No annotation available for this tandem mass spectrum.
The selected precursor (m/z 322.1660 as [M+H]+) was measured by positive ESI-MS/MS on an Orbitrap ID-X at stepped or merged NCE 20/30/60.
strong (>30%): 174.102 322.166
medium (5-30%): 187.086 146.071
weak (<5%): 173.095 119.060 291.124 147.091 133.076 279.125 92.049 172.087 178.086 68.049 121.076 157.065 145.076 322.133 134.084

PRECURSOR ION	C18H20N5O+
FORMULA	C18H19N5O
RDBE	12
GROUPS	aniline nitrogen; benzene ring
SMILES	CN(c1nc2ccccc2o1)C1CN(c2cc3c(nn2)CCC3)C1
NAME	N-(1-{5H,6H,7H-cyclopenta[c]pyridazin-3-yl}azetidin-3-yl)-N-methyl-1,3-benzoxazol-2-amine
